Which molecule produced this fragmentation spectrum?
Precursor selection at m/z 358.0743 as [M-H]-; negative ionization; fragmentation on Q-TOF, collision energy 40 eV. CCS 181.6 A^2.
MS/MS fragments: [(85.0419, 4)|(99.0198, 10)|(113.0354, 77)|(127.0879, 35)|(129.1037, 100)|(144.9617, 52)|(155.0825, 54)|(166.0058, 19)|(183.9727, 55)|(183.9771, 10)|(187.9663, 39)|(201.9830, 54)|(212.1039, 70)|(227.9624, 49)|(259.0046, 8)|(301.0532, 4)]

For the [M-H]- case the neutral comes to 358.0743 + 1.0073 = 359.0816 Da.
Q: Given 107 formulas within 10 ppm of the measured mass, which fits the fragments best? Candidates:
C12H18N5O4PS -0.4 ppm, 100%
C13H18ClN5O3S -0.9 ppm, 100%
C15H19Cl2N3O3 +3.4 ppm, 98%
Equal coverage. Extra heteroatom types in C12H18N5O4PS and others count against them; C15H19Cl2N3O3 stands (+3.4 ppm, RDBE 7).
Reading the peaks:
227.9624 C9H4Cl2NO2-, loss of C6H14N2O
212.1039 C9H14N3O3-, loss of C6H4Cl2
201.9830 C8H6Cl2NO-, loss of C7H12N2O2
187.9663 C7H4Cl2NO-, loss of C8H14N2O2
183.9727 C8H4Cl2N-, loss of C7H14N2O3
155.0825 C7H11N2O2-, loss of C8H7Cl2NO
144.9617 C6H3Cl2-, loss of C9H15N3O3
129.1037 C6H13N2O-, loss of C9H5Cl2NO2
113.0354 C4H5N2O2-, loss of C11H13Cl2NO
Each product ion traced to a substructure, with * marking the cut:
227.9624 *C(=O)CNC(=O)c1ccc(Cl)c(Cl)c1
212.1039 *C(=O)NCC(=O)NCC(=O)NC(C)(C)C
201.9830 *CNC(=O)c1ccc(Cl)c(Cl)c1
187.9663 *NC(=O)c1ccc(Cl)c(Cl)c1
Which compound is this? N-tert-butyl-2-{2-[(3,4-dichlorophenyl)formamido]acetamido}acetamide, C15H19Cl2N3O3, SMILES CC(C)(C)NC(=O)CNC(=O)CNC(=O)c1ccc(Cl)c(Cl)c1.
